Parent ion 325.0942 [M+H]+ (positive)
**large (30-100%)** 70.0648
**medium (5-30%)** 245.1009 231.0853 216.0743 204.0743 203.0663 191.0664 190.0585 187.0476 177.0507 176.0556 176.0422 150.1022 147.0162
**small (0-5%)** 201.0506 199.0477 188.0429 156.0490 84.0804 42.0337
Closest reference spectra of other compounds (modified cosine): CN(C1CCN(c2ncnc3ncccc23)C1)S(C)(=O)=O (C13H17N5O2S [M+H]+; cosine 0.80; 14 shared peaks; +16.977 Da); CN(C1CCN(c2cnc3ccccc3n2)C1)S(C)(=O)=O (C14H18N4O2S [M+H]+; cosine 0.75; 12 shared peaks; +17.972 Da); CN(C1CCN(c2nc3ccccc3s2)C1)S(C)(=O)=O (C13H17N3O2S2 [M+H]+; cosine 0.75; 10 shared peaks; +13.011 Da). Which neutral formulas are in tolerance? C11H15F3N4O2S (+0.4 ppm), C14H17N2O5P (-1.8 ppm), C14H14F2N4OS (+4.0 ppm), C16H20O3S2 (+4.7 ppm); 37 CHNOPSFCl formulas within 5 ppm. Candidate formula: C11H15F3N4O2S. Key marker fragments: 70.0648 = pyrrolinium (proline/pyrrolidine immonium). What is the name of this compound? N-methyl-N-{1-[6-(trifluoromethyl)pyrimidin-4-yl]pyrrolidin-3-yl}methanesulfonamide. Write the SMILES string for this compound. CN(C1CCN(c2cc(C(F)(F)F)ncn2)C1)S(C)(=O)=O. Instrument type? Orbitrap ID-X. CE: 60% (normalized).
